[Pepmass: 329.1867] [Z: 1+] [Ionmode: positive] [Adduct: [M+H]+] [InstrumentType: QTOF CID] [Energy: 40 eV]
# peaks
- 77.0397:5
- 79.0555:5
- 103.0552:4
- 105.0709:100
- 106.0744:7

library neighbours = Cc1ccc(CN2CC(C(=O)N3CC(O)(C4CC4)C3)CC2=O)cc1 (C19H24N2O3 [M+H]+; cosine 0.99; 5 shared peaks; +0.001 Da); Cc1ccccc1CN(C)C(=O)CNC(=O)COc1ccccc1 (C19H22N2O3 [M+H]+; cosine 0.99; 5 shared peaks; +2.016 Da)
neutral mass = 328.1787
candidate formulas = C14H27F3N2OS (-0.6 ppm), C19H24N2O3 (+2.2 ppm), C16H25F5O (-9.5 ppm); 37 CHNOPSFCl formulas within 10 ppm
formula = C19H24N2O3
fragments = 105.0709 C8H9+, 103.0552 C8H7+, 79.0555 C6H7+, 77.0397 C6H5+
diagnostic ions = 77.0397 = phenyl
groups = amide; alcohol; benzene ring
smiles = Cc1ccc(CN(CCO)C(=O)c2coc(C3CCCC3)n2)cc1
